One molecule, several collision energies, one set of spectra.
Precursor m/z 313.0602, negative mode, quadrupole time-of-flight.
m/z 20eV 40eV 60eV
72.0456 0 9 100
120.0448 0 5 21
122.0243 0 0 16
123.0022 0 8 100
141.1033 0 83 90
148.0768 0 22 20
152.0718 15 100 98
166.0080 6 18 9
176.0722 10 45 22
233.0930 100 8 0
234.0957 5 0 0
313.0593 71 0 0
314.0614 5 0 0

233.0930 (C12H13N2O3-) dominates at low energy and 72.0456 (C3H6NO-) at high energy.
adduct: [M-H]-
fragments: 233.0930 C12H13N2O3-, 176.0722 C10H10NO2-, 166.0080 C8H5ClNO-, 152.0718 C8H10NO2-, 141.1033 C7H13N2O-, 122.0243 C6H4NO2-, 120.0448 C7H6NO-, 72.0456 C3H6NO-
formula: C13H15ClN2O5
smiles: CNC(=O)C1CCC(C(=O)O)N(C(=O)c2ccc(Cl)o2)C1
